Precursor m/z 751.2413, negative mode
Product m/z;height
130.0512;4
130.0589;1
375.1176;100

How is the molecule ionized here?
[2M-H]-
What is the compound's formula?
C16H19F3N2O5
Q: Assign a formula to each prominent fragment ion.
130.0512 C5H8NO3-
Which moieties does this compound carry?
carboxylic acid, methoxy, urea, benzene ring, morpholine, trifluoromethyl
Structural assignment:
COCC(NC(=O)N1CCOC(C(=O)O)C1)c1cccc(C(F)(F)F)c1
Instrument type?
Bruker timsTOF Pro 2
Collision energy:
20 eV
Collision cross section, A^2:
251.8
